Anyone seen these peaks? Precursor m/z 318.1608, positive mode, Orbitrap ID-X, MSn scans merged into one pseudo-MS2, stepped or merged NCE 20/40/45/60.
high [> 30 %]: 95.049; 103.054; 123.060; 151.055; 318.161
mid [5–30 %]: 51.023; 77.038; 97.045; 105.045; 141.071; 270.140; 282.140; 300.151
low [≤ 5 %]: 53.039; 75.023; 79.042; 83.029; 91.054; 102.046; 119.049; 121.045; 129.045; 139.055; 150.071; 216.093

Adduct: [M+H]+
What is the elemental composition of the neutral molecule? C17H20FN3O2
Formula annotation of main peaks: 300.151 C17H19FN3O+, 282.140 C17H17FN3+, 151.055 C9H8FO+, 123.060 C8H8F+, 105.045 C6H5N2+, 103.054 C8H7+, 77.038 C6H5+, 51.023 C4H3+
Substructure-indicative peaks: 77.038 = phenyl
Canonical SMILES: Cc1cc(C(=O)Nc2cc(C3CCOCC3)[nH]n2)cc(C)c1F
